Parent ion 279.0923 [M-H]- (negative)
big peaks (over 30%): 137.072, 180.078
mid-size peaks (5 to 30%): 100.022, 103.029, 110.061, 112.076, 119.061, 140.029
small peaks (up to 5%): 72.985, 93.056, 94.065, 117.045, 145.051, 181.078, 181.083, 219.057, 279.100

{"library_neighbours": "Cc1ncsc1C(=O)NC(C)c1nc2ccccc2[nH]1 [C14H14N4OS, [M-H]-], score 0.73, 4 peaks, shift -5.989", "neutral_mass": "280.0994", "formula": "C12H16N4O2S", "smiles": "C1C2CCN(C(=O)Nc3nnc(C4CC4)s3)CC12O", "instrument": "Bruker timsTOF Pro 2", "collision_energy": "40 eV", "ccs": "166.8"}
